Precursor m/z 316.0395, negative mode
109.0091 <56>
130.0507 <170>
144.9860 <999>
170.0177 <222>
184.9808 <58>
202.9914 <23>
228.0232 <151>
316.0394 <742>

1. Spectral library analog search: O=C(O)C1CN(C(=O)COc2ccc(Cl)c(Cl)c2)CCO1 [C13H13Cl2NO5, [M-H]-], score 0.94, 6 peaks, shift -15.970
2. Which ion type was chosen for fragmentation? [M-H]-
3. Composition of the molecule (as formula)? C13H13ClFNO5
4. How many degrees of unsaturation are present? 7
5. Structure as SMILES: O=C(O)C1CN(C(=O)COc2ccc(F)c(Cl)c2)CCO1
6. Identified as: 4-[2-(3-chloro-4-fluorophenoxy)acetyl]morpholine-2-carboxylic acid
7. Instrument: Bruker timsTOF Pro 2
8. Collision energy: stepped 20/40/60 eV
9. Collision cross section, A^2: 166.5
